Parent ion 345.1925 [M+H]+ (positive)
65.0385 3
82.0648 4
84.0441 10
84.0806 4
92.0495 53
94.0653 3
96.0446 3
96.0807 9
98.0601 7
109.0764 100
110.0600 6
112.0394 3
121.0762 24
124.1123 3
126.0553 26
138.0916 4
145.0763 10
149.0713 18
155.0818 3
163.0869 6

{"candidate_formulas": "C17H32Cl2F2 (+0.9 ppm), C18H24N4O3 (+1.1 ppm), C11H30ClN6O2P (-1.2 ppm), C15H28ClF3N2O (+2.9 ppm); 43 CHNOPSFCl formulas within 10 ppm", "formula": "C18H24N4O3", "precursor_ion": "C18H25N4O3+", "fragments": "149.0713 C8H9N2O+, 126.0553 C6H8NO2+, 121.0762 C7H9N2+, 109.0764 C6H9N2+, 92.0495 C6H6N+", "groups": "amide; lactam; pyridine", "smiles": "Cc1ccnc(NC(=O)CN(C)C(=O)C2CC(=O)N(CC3CC3)C2)c1", "instrument": "Bruker timsTOF Pro 2", "collision_energy": "60 eV", "ccs": "178.9"}
